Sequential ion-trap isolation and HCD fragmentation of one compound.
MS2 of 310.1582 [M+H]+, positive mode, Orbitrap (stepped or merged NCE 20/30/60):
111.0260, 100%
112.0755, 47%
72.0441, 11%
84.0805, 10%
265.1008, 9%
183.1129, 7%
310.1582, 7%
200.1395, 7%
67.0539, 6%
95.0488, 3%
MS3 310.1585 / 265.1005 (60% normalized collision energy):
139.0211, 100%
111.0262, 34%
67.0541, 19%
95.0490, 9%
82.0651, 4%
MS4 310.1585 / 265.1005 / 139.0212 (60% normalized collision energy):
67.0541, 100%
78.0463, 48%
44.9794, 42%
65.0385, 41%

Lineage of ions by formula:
C15H24N3O2S+, minus C2H7N gives C13H17N2O2S+, minus C6H10N2O gives C7H7OS+
{"formula": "C15H23N3O2S", "smiles": "Cc1ccc(CNC(=O)C2CCN(C(=O)N(C)C)CC2)s1"}
